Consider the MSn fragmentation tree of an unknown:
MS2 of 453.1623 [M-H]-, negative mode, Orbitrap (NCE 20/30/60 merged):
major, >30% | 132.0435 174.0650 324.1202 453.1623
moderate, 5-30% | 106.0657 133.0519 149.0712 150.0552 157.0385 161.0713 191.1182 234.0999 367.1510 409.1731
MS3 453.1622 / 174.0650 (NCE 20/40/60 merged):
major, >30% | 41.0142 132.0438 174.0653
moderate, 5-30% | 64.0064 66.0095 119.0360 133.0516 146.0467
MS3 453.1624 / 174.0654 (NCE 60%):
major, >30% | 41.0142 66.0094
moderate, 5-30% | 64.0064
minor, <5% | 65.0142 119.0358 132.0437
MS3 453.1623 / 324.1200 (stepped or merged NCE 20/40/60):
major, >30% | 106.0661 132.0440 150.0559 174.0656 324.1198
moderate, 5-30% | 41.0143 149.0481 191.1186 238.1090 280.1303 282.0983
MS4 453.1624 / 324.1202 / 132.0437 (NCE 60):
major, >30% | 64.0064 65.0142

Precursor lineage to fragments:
C20H21N8O5-, minus C13H15N2O5 gives C7H6N6-
Question: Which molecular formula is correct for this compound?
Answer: C20H22N8O5
Question: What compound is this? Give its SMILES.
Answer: CN(Cc1cnc2nc(N)nc(N)c2n1)c1ccc(C(=O)NC(CCC(=O)O)C(=O)O)cc1
Question: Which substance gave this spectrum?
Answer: methotrexate
